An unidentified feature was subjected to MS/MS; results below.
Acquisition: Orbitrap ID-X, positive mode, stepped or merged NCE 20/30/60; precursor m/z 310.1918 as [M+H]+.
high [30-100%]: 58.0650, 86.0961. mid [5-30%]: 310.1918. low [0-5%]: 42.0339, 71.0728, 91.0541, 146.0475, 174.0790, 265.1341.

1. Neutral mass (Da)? 309.1841
2. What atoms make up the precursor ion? C19H24N3O+
3. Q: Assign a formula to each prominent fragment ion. 265.1341 C17H17N2O+, 86.0961 C5H12N+, 58.0650 C3H8N+
4. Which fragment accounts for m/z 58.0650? C3H8N+
5. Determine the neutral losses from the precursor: C2H7N (dimethylamine or ethylamine) to 265.1341
6. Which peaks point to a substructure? 91.0541 = benzyl/tropylium; 58.0650 = dimethyliminium
7. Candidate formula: C19H23N3O
8. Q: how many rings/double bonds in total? 10
9. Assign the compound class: Organoheterocyclic compounds > Benzopyrazoles > Indazoles
10. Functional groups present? tertiary amine; benzene ring; pyrazole
11. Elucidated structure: c1cccc(Cn2nc(OCCCN(C)C)c3ccccc32)c1
12. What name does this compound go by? Benzydamine
